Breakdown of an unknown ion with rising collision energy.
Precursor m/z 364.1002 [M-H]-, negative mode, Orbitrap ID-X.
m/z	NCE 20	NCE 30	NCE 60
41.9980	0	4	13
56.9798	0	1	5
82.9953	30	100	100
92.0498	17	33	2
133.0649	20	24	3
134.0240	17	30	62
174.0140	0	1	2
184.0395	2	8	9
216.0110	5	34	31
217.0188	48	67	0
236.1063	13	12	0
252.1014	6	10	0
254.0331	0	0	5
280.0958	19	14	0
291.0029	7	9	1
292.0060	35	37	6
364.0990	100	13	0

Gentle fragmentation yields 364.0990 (C21H18NO3S-) as the main ion, while stronger fragmentation makes 82.9953 (C4H3S-) the main ion.
{"fragments": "280.0958 C17H14NO3-, 252.1014 C16H14NO2-, 236.1063 C16H14NO-, 217.0188 C11H7NO2S-, 216.0110 C11H6NO2S-, 134.0240 C7H4NO2-, 133.0649 C9H9O-, 92.0498 C6H6N-", "formula": "C21H19NO3S", "smiles": "Cc1ccc(C(=O)COc2cccc(NC(=O)c3cccs3)c2)cc1C"}
